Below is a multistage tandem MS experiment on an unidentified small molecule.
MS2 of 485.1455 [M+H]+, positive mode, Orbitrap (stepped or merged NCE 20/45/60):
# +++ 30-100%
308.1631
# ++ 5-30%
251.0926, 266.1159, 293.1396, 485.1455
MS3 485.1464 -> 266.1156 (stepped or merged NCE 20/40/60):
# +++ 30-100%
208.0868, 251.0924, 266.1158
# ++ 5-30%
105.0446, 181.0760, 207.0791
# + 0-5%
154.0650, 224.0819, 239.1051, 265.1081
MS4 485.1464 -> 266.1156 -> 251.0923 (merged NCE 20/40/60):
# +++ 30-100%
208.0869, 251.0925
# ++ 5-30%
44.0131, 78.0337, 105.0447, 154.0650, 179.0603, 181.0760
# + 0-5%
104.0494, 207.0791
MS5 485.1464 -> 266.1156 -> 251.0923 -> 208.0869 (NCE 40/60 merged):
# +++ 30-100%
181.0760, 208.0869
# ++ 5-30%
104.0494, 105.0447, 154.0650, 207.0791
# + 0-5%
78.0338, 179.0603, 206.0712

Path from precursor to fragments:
C24H23F2N4O3S+ -(C9H9F2O2S)-> C15H14N4O+ -(CH3)-> C14H11N4O+ -(CHNO)-> C13H10N3+
{"formula": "C24H22F2N4O3S", "class": "Benzimidazoles / Phenylbenzimidazoles", "smiles": "CC(C)NC(=O)c1ccc(-c2nc3cc(NS(=O)(=O)c4cc(F)cc(F)c4)ccc3n2C)cc1", "name": "4-[5-(3,5-DIFLUOROBENZENESULFONAMIDO)-1-METHYL-1H-1,3-BENZODIAZOL-2-YL]-N-(PROPAN-2-YL)BENZAMIDE"}
